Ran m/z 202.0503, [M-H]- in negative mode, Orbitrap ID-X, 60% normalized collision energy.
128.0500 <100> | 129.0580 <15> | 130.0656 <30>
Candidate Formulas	C6H10ClN5O (+0.9 ppm), C5H10N5O2P (+1.8 ppm), C9H11F2NS (-2.2 ppm), C6H9F4NO2 (+3.1 ppm), C11H9NO3 (-3.3 ppm)
Formula	C11H9NO3
Precursor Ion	C11H8NO3-
Fragments	130.0656 C9H8N-, 129.0580 C9H7N-, 128.0500 C9H6N-
Groups	carboxylic acid, methoxy, benzene ring, pyridine
Smiles	COc1c(C(=O)O)cnc2ccccc12
Name	4-methoxyquinoline-3-carboxylic acid
